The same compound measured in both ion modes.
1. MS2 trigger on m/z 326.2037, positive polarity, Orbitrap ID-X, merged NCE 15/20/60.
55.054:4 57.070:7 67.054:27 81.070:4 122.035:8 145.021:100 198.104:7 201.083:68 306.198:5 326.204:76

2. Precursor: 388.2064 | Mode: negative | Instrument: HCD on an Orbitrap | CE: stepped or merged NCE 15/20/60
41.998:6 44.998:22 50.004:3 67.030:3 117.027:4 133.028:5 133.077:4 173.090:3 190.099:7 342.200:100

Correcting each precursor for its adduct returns 343.2070 from 326.2037 as [M+H-H2O]+; 343.2082 from 388.2064 as [M+HCOO]-.
Empirical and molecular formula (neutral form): C17H27F2N3O2
MS2 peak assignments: from the [M+H-H2O]+ precursor, 201.083 C9H11F2N2O+; 198.104 C9H13FN3O+; 145.021 C5H3F2N2O+; 67.054 C5H7+; 57.070 C4H9+
Elucidated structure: CC(C)Cn1ncc(C(=O)NCC2(O)CCCCCC2)c1C(F)F
